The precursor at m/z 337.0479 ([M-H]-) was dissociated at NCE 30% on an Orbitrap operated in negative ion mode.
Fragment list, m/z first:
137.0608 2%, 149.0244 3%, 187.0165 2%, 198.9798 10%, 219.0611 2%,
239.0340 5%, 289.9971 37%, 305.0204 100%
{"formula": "C16H15ClO6", "np_class": "Polyketides / Phloroglucinols / Acyl phloroglucinols", "smiles": "COc1cc(O)c(C(=O)c2c(C)cc(O)cc2OC)c(O)c1Cl", "name": "Griseophenone B", "main_genus": "Penicillium"}
